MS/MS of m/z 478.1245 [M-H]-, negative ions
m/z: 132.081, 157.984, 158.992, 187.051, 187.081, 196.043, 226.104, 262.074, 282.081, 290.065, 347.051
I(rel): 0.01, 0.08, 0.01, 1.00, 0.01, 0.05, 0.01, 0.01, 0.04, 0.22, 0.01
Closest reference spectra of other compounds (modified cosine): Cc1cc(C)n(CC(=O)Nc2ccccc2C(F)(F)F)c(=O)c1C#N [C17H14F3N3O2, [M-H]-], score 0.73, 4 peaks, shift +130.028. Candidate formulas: C14H27FN3O12P (+0.3 ppm), C25H22FN3O4S (+0.6 ppm), C21H21N9OS2 (+1.5 ppm), C15H29ClF2N5O4PS (-3.5 ppm), C17H26F5N3O3S2 (-3.8 ppm); 173 CHNOPSFCl formulas within 5 ppm. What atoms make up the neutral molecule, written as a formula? C25H22FN3O4S. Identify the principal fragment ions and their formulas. 290.065 C15H13FNO2S-, 196.043 C9H10NO2S-, 187.051 C10H7N2O2-. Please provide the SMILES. CC1Cc2ccccc2N1S(=O)(=O)c1ccc(F)c(C(=O)Nc2ccc3c(c2)CCC(=O)N3)c1. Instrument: Orbitrap ID-X. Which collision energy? NCE 30.
